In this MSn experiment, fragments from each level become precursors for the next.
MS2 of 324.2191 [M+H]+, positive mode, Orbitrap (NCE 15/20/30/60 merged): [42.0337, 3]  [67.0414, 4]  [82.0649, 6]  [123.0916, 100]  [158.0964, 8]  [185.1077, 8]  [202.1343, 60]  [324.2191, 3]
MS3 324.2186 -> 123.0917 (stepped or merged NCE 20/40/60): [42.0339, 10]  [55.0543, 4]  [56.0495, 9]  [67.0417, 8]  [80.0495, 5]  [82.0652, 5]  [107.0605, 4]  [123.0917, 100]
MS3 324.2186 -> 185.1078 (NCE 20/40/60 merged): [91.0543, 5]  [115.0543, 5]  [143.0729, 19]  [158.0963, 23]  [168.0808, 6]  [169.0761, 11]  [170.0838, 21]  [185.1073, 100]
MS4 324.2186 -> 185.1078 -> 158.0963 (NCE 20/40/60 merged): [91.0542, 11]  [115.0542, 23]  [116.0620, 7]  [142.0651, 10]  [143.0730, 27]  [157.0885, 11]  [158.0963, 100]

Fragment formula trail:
C19H26N5+ -(C12H15N3)-> C7H11N2+
C19H26N5+ -(C7H13N3)-> C12H13N2+ -(CHN)-> C11H12N+
Determine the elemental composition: C19H25N5
Elucidated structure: Cc1ccc(C)c(-n2ncc(NC(C)c3cc(C)n(C)n3)c2C)c1
